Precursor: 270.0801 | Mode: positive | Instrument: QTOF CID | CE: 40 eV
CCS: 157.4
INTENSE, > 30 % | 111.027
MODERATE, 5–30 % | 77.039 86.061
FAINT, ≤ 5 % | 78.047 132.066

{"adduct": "[M+H]+", "formula": "C12H15NO4S", "precursor_ion": "C12H16NO4S+", "fragments": "111.027 C6H7S+; 86.061 C4H8NO+", "smiles": "Cc1ccc(CC(=O)N2CCOC(C(=O)O)C2)s1", "name": "4-[2-(5-methylthiophen-2-yl)acetyl]morpholine-2-carboxylic acid"}
